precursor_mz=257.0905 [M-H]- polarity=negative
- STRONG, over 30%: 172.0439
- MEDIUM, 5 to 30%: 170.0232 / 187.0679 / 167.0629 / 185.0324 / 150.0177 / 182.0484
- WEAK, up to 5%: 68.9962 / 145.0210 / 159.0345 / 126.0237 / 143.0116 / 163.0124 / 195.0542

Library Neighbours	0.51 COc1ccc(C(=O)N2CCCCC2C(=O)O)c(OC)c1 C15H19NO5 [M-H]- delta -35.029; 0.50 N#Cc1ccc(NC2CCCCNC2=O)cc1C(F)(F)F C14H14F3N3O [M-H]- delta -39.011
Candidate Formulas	C12H13F3N2O (-0.9 ppm), C8H20FN2O2PS (+4.1 ppm), C9H14N4O5 (+5.3 ppm); 22 CHNOPSFCl formulas within 10 ppm
Formula	C12H13F3N2O
Fragments	187.0679 C11H8FN2-; 185.0324 C8H4F3N2-; 170.0232 C8H3F3N-; 145.0210 C8H2FN2-; 68.9962 CF3-
Name	3-{[(2R)-1-hydroxybutan-2-yl]amino}-4-(trifluoromethyl)benzonitrile
Smiles	CCC(CO)Nc1cc(C#N)ccc1C(F)(F)F
Instrument	Bruker timsTOF Pro 2
Collision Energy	40 eV
Ccs	149.3
